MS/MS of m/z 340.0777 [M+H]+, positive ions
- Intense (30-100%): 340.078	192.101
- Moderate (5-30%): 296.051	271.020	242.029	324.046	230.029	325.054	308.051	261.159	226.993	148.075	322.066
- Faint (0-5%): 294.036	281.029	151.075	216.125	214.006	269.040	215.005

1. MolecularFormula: C13H18BrN5O
2. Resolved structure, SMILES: C(CO)n1cc(Nc2nc(C(C)C)nc(C)c2Br)cn1
3. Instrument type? Bruker timsTOF Pro 2
4. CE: 40 eV
5. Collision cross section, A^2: 173.8
